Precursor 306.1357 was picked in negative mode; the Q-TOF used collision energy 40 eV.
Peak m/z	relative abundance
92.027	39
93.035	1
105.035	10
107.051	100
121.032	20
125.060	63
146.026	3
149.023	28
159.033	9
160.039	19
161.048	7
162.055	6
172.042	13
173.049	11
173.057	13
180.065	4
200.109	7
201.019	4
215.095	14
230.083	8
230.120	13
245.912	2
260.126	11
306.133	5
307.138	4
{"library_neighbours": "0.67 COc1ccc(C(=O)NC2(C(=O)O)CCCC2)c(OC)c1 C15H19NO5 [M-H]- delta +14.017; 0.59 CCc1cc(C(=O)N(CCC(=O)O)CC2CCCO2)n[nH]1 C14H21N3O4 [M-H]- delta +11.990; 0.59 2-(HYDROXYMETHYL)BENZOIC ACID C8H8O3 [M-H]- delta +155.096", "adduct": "[M-H]-", "neutral_mass": "307.1420", "candidate_formulas": "C13H22FNO6 (-0.5 ppm), C12H17F4N5 (+3.2 ppm), C16H21NO5 (+3.3 ppm), C11H21F4NO4 (+7.5 ppm), C9H18FN7O4 (+8.3 ppm); 23 CHNOPSFCl formulas within 10 ppm", "formula": "C16H21NO5", "rdbe": "7", "groups": "carboxylic acid; amide; methoxy; benzene ring", "smiles": "COc1ccc(C(=O)NC2(C(=O)O)CCCCC2)c(OC)c1", "name": "1-(2,4-dimethoxybenzamido)cyclohexane-1-carboxylic acid"}
